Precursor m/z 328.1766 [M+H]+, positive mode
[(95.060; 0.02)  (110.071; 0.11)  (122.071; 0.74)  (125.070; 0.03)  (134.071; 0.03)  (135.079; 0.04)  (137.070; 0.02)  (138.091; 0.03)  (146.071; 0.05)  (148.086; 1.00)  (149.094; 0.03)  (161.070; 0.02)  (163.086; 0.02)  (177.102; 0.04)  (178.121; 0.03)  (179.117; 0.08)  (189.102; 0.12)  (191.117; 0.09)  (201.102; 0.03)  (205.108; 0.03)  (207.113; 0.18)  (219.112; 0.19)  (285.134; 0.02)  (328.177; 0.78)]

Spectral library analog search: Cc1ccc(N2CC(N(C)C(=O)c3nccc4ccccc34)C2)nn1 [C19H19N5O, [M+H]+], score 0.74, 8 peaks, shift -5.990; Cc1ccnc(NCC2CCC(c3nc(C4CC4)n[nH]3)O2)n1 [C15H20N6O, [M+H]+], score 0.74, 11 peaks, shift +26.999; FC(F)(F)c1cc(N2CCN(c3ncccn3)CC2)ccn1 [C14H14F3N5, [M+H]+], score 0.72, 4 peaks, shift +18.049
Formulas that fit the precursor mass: C17H21N5O2 (-0.6 ppm), C9H25N7O4S (+1.4 ppm), C12H24F3N5S (-3.4 ppm); 14 CHNOPSFCl formulas within 5 ppm
Predicted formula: C17H21N5O2
Translate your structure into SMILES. C1CCc2c(C(=O)N(C)C3CN(c4ccc(C)nn4)C3)noc2C1
Instrument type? Orbitrap ID-X
CE: 30% (normalized)
